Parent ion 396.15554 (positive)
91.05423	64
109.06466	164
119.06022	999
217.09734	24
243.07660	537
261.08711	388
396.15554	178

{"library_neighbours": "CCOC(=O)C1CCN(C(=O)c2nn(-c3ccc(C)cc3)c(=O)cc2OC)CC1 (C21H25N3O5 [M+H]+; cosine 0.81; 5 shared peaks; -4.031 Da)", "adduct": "[M+H]+", "formula": "C21H21N3O5", "fragments": "243.07660 C13H11N2O3+, 109.06466 C7H9O+, 91.05423 C7H7+", "smiles": "COc1cc(NC(=O)c2nn(-c3ccc(C)cc3)c(=O)cc2OC)cc(OC)c1", "instrument": "Orbitrap ID-X", "collision_energy": "NCE 30%"}
